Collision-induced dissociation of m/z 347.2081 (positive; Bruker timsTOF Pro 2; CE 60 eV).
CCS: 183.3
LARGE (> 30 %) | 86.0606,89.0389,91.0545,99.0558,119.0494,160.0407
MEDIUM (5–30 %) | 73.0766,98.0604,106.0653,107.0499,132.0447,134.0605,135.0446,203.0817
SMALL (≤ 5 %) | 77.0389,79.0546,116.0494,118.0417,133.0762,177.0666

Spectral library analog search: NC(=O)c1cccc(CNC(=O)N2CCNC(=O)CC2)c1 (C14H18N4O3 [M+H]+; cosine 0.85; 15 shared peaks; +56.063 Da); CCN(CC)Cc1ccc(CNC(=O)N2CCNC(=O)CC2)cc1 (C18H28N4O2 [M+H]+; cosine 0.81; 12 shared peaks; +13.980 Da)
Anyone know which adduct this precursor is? [M+H]+
Possible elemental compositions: C10H28ClFN8O2 (+0.1 ppm), C18H26N4O3 (+1.0 ppm), C11H26N10OS (-1.0 ppm), C16H23FN8 (-6.2 ppm), C18H26F4N2 (-6.9 ppm); 27 CHNOPSFCl formulas within 10 ppm
Formula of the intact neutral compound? C18H26N4O3
Which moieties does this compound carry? amide; lactam; urea; benzene ring
Output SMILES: O=C(NC(C)CC)c1cccc(CNC(=O)N2CCNC(=O)CC2)c1
